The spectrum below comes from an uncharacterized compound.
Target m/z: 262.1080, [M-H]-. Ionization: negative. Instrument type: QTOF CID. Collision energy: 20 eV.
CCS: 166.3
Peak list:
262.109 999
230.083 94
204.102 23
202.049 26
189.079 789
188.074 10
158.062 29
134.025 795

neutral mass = 263.1158
precursor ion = C14H16NO4-
fragments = 230.083 C13H12NO3-; 189.079 C11H11NO2-; 134.025 C7H4NO2-
neutral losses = CH4O (methanol) to 230.083
formula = C14H17NO4
rdbe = 7
groups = ester; amide; methoxy; benzene ring
smiles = COC(=O)COc1cccc(NC(=O)C2CCC2)c1
